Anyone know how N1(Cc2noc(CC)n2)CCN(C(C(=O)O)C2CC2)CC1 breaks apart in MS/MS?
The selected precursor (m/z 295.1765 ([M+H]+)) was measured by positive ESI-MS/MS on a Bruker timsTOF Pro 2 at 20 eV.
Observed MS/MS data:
98.0844 242
110.0969 23
153.1394 147
181.0975 31
197.1292 999
249.1716 149
295.1776 474
CCS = 171.3
